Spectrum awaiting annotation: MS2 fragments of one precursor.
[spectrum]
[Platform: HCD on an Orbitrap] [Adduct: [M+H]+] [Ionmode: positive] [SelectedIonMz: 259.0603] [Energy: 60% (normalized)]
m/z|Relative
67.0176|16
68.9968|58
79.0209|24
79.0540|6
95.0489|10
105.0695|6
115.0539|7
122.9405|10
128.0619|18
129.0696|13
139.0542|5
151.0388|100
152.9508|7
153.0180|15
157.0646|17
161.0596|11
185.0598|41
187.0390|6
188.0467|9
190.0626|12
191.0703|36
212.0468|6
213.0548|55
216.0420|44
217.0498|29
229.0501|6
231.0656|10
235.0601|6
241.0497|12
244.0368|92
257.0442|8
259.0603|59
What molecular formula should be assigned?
C14H10O5
Which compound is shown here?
Norlichexanthone
Which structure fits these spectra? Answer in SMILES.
c12c(O)cc(O)cc1oc1cc(O)cc(C)c1c2=O
